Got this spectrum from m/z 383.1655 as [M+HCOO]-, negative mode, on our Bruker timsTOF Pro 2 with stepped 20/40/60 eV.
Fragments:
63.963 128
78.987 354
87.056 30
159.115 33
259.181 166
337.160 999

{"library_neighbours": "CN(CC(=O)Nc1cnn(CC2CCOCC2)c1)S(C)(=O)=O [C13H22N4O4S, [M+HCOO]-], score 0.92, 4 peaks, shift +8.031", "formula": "C17H26N2O3S", "precursor_ion": "C18H27N2O5S-", "smiles": "CC(C)C1CC(CNC(=O)CN(C)S(C)(=O)=O)c2ccccc21"}
